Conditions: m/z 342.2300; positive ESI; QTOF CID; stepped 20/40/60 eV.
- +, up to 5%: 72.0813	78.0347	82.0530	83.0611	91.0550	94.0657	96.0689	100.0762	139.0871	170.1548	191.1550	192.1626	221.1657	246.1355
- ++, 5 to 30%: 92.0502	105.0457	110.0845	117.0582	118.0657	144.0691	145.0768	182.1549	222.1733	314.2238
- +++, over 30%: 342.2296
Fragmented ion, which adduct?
[M+H]+
Monoisotopic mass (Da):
341.2216
Formula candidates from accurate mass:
C11H29ClFN9 (+2.6 ppm), C19H27N5O (+3.4 ppm), C16H33F2NO2S (+8.0 ppm); 17 CHNOPSFCl formulas within 10 ppm
MolecularFormula:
C19H27N5O
Canonical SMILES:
c1cncc(Cn2cc(CN3CCOC(C4CCCCC4)C3)nn2)c1
